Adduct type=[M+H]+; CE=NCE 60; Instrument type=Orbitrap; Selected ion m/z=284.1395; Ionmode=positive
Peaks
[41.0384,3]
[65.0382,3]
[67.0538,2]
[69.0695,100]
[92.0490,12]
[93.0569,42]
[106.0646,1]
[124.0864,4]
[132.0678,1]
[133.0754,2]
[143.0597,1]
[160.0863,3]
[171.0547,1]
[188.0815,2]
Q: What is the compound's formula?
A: C16H17N3O2
Q: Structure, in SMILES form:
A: C1CCC(C(=O)Nc2ccc(Oc3cnccn3)cc2)C1
